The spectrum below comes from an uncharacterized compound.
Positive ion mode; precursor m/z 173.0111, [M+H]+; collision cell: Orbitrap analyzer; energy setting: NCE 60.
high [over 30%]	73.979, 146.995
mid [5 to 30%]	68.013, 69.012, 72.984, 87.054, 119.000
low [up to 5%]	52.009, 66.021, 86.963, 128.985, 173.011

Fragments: 146.995 C4H4ClN2O2+, 128.985 C4H2ClN2O+, 119.000 C3H4ClN2O+, 66.021 C3H2N2+
Neutral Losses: C2H2 (acetylene) to 146.995
Formula: C6H5ClN2O2
Rdbe: 5
Class: Organooxygen compounds / Ethers
Smiles: Clc1cc2c(nn1)OCCO2
